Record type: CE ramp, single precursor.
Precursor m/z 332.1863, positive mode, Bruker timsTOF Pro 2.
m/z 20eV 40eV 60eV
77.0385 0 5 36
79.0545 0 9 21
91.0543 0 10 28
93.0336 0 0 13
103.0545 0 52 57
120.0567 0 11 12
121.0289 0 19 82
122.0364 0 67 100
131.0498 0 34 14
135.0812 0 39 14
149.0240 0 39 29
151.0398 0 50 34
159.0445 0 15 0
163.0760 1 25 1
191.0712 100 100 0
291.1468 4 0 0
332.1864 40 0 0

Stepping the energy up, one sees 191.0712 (C11H11O3+) lose its lead to 122.0364 (C7H6O2+).
{"adduct": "[M+H]+", "formula": "C19H25NO4", "smiles": "C=CCOc1ccc(C(=O)N2CCOC(C3CCC3)C2)cc1OC"}
